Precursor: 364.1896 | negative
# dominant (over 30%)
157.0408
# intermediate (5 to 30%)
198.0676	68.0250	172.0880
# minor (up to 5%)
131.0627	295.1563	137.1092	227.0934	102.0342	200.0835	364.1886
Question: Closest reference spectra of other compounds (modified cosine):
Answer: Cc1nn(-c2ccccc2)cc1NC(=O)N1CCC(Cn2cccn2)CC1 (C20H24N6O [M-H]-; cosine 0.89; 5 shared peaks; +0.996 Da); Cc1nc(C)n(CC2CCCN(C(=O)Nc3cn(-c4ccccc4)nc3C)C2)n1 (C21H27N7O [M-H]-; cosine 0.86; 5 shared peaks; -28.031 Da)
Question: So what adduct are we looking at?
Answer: [M-H]-
Question: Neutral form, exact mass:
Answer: 365.1964
Question: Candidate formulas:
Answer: C19H23N7O (+1.3 ppm), C18H33ClFNOS (+3.7 ppm), C14H23F4N7 (+4.8 ppm); 43 CHNOPSFCl formulas within 10 ppm
Question: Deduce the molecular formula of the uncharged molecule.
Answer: C19H23N7O
Question: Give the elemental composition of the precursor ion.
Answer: C19H22N7O-
Question: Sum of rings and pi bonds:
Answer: 12
Question: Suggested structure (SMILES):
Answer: Cc1nn(-c2ccccc2)cc1NC(=O)N1CCCC(Cn2ccnn2)C1
Question: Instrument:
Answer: Bruker timsTOF Pro 2
Question: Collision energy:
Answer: 40 eV
Question: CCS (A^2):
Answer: 205.1
